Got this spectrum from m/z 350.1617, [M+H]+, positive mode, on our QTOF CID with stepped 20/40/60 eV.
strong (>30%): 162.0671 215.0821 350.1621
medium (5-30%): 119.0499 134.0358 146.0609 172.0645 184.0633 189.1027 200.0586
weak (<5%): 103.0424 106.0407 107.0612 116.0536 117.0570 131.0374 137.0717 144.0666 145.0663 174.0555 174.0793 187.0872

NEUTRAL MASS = 349.1539
PRECURSOR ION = C19H20N5O2+
FORMULA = C19H19N5O2
SMILES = COc1ccc(-n2nc(C(=O)Nc3cnc(C4CC4)nc3)cc2C)cc1
NAME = N-(2-cyclopropylpyrimidin-5-yl)-1-(4-methoxyphenyl)-5-methyl-1H-pyrazole-3-carboxamide
